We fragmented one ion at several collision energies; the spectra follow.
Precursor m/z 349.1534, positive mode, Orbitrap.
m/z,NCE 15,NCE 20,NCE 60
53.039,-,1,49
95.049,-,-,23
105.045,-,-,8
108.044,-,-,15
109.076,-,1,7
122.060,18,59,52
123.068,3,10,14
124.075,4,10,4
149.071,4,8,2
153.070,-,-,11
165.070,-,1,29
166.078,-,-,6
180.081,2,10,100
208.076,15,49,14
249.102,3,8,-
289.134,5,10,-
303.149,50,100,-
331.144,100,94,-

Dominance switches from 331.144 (C21H19N2O2+) to 180.081 (C13H10N+) across the collision energy range.
Q: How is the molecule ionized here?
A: [M+H]+
Q: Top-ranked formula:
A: C21H20N2O3
Q: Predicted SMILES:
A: c1cccc(C(O)(C(=O)NN=C(C)c2ccc(C)o2)c2ccccc2)c1
